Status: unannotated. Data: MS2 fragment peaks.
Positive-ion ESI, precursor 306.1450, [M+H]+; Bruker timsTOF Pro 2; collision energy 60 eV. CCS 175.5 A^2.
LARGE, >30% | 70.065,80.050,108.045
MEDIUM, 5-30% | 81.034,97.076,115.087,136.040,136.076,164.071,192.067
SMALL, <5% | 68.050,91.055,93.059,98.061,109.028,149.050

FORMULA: C15H19N3O4
SMILES: C1CNC(=O)C(NC(=O)c2cc(NC(=O)CC)ccc2O)C1
